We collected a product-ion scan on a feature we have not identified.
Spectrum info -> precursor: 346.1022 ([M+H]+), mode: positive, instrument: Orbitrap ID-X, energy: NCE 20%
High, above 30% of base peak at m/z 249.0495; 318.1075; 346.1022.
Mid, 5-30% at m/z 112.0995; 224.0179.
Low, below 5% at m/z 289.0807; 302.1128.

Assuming [M+H]+, subtracting the adduct gives 346.1022 - 1.0073 = 345.0949 Da for the neutral.
Elemental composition C17H16FN3O2S (+0.6 ppm, RDBE 11), picked from 39 formulas within 5 ppm.
Product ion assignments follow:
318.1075 C16H17FN3OS+, loss of carbon monoxide (CO)
249.0495 C12H10FN2OS+, loss of C5H7NO
112.0995 C6H12N2+, loss of C11H5FNO2S
Proposed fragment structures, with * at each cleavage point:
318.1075 *CN(CCN(*)C1CC1)C(=O)c1csc(-c2ccc(F)cc2)n1
In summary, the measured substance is O=C(c1csc(-c2ccc(F)cc2)n1)N1CCN(C2CC2)C(=O)C1, of composition C17H16FN3O2S.
